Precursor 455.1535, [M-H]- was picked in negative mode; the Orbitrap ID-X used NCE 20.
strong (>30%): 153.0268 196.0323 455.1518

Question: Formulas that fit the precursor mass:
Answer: C15H32ClF3N4O2S2 (+0.1 ppm), C23H22F2N4O4 (-0.3 ppm), C19H27ClFN6O2P (+0.5 ppm); 134 CHNOPSFCl formulas within 5 ppm
Question: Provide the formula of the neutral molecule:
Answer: C23H22F2N4O4
Question: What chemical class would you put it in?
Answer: Benzenoids > Benzene and substituted derivatives > Anilides
Question: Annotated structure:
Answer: N(c1ccc(F)c(F)c1)c1nnc(C(=O)Nc2ccc(C3CCC(CC(=O)O)CC3)cc2)o1
